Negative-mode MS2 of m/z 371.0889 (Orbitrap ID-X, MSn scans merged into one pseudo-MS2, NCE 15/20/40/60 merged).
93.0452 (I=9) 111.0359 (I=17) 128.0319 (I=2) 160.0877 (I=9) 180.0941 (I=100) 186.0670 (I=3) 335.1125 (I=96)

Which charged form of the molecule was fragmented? [M+Cl]-
Empirical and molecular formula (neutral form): C16H15F3N4O
Which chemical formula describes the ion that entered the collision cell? C16H15ClF3N4O-
From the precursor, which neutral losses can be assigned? ClH (hydrogen chloride) to 335.1125
Suggested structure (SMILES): O=C(Nc1cc(F)cc(F)c1)N1CCN(c2ncccc2F)CC1
